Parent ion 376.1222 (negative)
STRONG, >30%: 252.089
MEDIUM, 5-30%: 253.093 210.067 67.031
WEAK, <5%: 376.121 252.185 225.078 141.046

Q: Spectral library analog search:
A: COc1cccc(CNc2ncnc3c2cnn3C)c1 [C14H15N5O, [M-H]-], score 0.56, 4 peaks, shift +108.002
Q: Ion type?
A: [M-H]-
Q: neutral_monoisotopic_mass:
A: 377.1288
Q: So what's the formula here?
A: C20H16FN5O2
Q: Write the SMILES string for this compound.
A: O=c1[nH]c(N2CCOc3cccc(F)c3C2)nc2c1cnn2-c1ccccc1
Q: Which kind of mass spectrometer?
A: Bruker timsTOF Pro 2
Q: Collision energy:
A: 20/40/60 eV combined
Q: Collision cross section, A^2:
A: 186.8
